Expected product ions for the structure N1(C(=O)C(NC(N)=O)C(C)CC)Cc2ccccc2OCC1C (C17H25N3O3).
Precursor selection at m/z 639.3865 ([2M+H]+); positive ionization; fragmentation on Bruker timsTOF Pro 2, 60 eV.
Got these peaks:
197.1284 (6, C10H17N2O2+), 188.1071 (100, C12H14NO+), 164.1076 (83, C10H14NO+), 129.1027 (7, C6H13N2O+)
